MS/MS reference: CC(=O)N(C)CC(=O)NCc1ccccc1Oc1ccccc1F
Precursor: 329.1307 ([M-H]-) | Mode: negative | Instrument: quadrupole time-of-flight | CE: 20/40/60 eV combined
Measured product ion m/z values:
181.078|100 / 110.041|46 / 223.088|37 / 111.025|16 (C6H4FO-) / 223.093|6
Collision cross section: 178.5
